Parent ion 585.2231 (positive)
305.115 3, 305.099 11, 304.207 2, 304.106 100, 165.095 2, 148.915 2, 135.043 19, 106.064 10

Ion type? [2M+Na]+
Which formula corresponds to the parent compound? C16H15N3O2
Determine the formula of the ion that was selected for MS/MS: C32H30N6NaO4+
Structure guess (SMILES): CCc1cccnc1-c1noc(-c2ccccc2OC)n1
Instrument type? Bruker timsTOF Pro 2
Energy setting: 60 eV
CCS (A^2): 231.4
